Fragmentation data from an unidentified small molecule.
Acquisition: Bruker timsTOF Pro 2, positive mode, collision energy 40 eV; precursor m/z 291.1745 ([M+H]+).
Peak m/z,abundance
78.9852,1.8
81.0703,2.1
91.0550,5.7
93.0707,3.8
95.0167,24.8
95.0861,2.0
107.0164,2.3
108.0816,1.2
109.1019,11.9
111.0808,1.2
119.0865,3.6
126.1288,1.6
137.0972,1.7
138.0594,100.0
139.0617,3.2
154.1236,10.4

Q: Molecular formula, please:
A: C13H26N2O3S
Q: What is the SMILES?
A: CN(CCS(C)(=O)=O)C(=O)C1CCCCCCC1N
